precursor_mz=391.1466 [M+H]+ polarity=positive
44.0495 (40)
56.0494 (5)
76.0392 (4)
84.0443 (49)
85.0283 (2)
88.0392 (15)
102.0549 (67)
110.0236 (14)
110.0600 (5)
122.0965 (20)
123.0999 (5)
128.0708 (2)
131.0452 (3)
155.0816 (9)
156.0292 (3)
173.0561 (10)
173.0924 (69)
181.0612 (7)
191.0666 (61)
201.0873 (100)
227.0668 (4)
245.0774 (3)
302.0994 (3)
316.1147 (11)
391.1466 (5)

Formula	C14H22N4O9
Smiles	CC(N)C(=O)NC(CCC(=O)O)C(=O)NC(CC(=O)O)C(=O)NCC(=O)O
Name	Epitalon
Instrument	Orbitrap ID-X
Collision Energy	NCE 15/20/60 merged
